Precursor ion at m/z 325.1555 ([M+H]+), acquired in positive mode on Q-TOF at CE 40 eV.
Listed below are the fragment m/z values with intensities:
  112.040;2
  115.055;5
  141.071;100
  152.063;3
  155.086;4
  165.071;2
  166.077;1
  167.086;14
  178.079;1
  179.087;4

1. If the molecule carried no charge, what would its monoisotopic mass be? 324.1474
2. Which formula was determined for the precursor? C19H21N2O3+
3. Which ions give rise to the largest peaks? 179.087 C14H11+; 167.086 C13H11+; 155.086 C12H11+; 141.071 C11H9+
4. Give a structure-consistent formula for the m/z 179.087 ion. C14H11+
5. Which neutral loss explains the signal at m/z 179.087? C5H10N2O3
6. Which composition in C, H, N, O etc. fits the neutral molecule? C19H20N2O3
7. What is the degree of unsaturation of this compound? 11
8. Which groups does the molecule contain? amide; benzene ring
9. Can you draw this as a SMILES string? NC(=O)C1(C(=O)N2CC(OCc3cccc4ccccc34)C2)CC1
